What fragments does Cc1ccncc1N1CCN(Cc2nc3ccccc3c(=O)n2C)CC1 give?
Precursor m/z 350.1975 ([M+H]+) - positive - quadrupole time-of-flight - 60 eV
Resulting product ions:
70.0661 30 C4H8N+
92.0500 68 C6H6N+
119.0607 100 C7H7N2+
131.0602 17 C8H7N2+
132.0682 49 C8H8N2+
133.0758 10 C8H9N2+
145.0755 8 C9H9N2+
146.0840 11 C9H10N2+
147.0923 82 C9H11N2+
160.0875 13 C9H10N3+
174.1029 11 C10H12N3+
175.1112 60
